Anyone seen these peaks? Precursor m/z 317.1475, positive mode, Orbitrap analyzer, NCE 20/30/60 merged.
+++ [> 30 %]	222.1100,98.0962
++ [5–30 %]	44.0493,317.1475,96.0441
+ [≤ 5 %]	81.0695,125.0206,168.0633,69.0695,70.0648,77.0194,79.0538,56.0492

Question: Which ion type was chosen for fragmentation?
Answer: [M+H]+
Question: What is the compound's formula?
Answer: C15H19F3N2O2
Question: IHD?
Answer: 6
Question: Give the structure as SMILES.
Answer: O=C(CCC(F)(F)F)N1CCCC(COc2ccncc2)C1
